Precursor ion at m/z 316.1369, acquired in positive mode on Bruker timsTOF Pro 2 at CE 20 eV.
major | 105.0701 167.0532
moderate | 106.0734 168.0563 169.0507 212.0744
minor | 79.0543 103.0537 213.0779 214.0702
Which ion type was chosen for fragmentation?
[M+H]+
Q: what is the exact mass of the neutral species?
315.1293
Which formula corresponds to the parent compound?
C18H21NO2S
Annotation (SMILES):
c1cc(OC)ccc1SC(C)C(=O)NC(C)c1ccccc1
